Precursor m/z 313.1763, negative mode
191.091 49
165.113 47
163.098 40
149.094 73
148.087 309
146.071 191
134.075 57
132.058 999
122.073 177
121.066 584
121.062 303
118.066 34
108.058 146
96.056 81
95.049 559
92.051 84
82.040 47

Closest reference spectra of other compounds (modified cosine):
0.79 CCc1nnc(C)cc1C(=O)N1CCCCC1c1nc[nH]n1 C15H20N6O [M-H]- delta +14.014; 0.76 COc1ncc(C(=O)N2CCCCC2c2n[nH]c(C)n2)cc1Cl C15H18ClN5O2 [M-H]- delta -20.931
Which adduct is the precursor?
[M-H]-
Give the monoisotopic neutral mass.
314.1855
Formulas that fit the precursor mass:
C18H31ClS (+0.2 ppm), C21H24F2 (-3.3 ppm), C16H22N6O (-6.2 ppm), C9H24F2N8S (+7.3 ppm); 23 CHNOPSFCl formulas within 10 ppm
Molecular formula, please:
C16H22N6O
What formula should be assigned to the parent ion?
C16H21N6O-
Interpreted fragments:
148.087 C8H10N3-, 132.058 C7H6N3-, 95.049 C6H7O-
Give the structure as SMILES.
Cc1nc(C2CCCCN2C(=O)c2nc(C)c(C)nc2C)n[nH]1
MS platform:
Bruker timsTOF Pro 2
Collision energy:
60 eV
Collision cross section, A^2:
180.9
